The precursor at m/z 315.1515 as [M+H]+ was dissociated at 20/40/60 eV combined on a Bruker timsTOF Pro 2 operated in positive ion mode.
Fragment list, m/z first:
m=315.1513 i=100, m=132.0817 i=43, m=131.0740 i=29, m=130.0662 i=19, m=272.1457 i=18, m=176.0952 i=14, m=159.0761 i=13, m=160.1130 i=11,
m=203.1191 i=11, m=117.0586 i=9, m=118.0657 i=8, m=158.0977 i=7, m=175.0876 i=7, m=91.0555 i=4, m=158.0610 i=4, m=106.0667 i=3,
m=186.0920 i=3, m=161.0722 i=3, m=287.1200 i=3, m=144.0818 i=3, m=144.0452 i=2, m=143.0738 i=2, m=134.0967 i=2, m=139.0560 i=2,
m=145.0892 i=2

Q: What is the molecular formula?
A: C18H19FN2O2
Q: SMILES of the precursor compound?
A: NC(=O)c1cccc2c1CCCN2CCOc1ccccc1F
